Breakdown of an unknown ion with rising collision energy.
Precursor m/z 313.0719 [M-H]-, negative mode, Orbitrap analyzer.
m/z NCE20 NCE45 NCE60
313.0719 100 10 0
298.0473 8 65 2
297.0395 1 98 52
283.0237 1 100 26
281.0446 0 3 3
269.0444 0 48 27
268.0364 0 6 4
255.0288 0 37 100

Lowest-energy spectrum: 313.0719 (C17H13O6-) on top. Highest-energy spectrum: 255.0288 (C14H7O5-) on top.
- Exercise: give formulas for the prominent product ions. 298.0473 C16H10O6-, 297.0395 C16H9O6-, 283.0237 C15H7O6-, 269.0444 C15H9O5-, 255.0288 C14H7O5-
- What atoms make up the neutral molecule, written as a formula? C17H14O6
- How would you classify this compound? Phenylpropanoids and polyketides / Flavonoids
- Which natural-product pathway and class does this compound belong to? Shikimates and Phenylpropanoids; Flavonoids
- Candidate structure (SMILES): COc1cc(O)c2c(=O)cc(-c3ccc(O)c(OC)c3)oc2c1
- Annotated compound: Velutin
- Organisms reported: Lethedon tannensis, Artemisia gmelinii and others
